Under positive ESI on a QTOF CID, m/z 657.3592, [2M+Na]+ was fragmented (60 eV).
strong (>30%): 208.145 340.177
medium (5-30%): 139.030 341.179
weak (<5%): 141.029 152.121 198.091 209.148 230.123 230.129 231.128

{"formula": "C16H23N5O2", "smiles": "CCc1nnc(C2CCCN(Cc3nc(C4CC4)no3)C2C)o1"}
